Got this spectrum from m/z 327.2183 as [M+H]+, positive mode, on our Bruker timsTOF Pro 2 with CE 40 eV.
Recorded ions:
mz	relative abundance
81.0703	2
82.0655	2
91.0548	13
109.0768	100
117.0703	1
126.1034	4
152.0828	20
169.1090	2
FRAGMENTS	152.0828 C7H10N3O+; 126.1034 C6H12N3+; 109.0768 C6H9N2+; 91.0548 C7H7+
DIAGNOSTIC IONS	91.0548 = benzyl/tropylium
FORMULA	C19H26N4O
RDBE	9
SMILES	Cn1cc(CCNC(=O)NC2(Cc3ccccc3)CCCC2)cn1
